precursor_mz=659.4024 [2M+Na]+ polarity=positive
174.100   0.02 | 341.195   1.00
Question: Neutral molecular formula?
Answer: C17H26N4O2
Question: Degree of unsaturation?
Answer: 7
Question: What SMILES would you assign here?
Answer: CC(=O)NC1(C(=O)N2CCC(c3nccn3C)C2)CCCCC1
Question: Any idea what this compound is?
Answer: N-{1-[3-(1-methyl-1H-imidazol-2-yl)pyrrolidine-1-carbonyl]cyclohexyl}acetamide
Question: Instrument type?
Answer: Bruker timsTOF Pro 2
Question: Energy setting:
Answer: 60 eV
Question: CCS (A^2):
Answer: 246.6
